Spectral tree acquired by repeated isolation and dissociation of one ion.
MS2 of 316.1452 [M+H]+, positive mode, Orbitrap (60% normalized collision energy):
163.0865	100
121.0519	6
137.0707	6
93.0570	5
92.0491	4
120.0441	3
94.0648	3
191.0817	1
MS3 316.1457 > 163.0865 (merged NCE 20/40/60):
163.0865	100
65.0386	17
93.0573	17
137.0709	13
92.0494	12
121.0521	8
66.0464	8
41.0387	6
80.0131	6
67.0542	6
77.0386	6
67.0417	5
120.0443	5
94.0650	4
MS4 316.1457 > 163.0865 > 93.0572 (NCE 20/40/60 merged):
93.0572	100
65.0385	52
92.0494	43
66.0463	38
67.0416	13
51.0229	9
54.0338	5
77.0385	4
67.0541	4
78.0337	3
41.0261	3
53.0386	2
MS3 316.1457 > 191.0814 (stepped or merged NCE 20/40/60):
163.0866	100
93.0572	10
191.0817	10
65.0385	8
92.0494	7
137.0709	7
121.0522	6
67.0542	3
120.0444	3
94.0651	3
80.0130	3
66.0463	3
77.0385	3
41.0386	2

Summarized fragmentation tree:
C17H19FN3O2+ -(C8H8FNO)-> C9H11N2O+
C17H19FN3O2+ -(C7H8FN)-> C10H11N2O2+
1. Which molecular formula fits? C17H18FN3O2
2. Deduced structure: CC(C(=O)NCc1ccccc1F)n1nc(C2CC2)ccc1=O
